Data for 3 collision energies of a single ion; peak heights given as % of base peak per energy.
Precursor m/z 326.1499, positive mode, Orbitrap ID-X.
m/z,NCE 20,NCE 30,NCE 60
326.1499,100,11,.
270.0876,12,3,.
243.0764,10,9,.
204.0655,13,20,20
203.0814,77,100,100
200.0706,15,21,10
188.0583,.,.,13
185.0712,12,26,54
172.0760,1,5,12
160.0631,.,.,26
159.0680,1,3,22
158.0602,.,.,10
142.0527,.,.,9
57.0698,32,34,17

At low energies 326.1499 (C18H20N3O3+) dominates the spectrum; 203.0814 (C11H11N2O2+) does so at high energies.
Adduct: [M+H]+
Fragments: 270.0876 C14H12N3O3+, 203.0814 C11H11N2O2+, 188.0583 C10H8N2O2+, 185.0712 C11H9N2O+, 160.0631 C9H8N2O+, 159.0680 C10H9NO+, 57.0698 C4H9+
Formula: C18H19N3O3
Smiles: COc1ccc2nccc(C(=O)Nc3cc(C(C)(C)C)no3)c2c1
